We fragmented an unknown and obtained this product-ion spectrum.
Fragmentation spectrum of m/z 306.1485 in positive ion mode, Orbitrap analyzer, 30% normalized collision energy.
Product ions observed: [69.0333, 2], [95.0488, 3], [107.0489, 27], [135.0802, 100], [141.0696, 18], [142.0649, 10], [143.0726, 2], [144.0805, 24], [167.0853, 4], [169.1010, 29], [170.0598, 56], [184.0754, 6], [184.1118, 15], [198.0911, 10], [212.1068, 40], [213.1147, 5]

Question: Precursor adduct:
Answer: [M+H]+
Question: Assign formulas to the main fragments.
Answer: 212.1068 C14H14NO+; 198.0911 C13H12NO+; 184.1118 C13H14N+; 170.0598 C11H8NO+; 144.0805 C10H10N+; 142.0649 C10H8N+; 135.0802 C9H11O+; 107.0489 C7H7O+
Question: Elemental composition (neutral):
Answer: C20H19NO2
Question: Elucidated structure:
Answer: CCC(Oc1ccccc1)C(=O)Nc1cccc2ccccc12
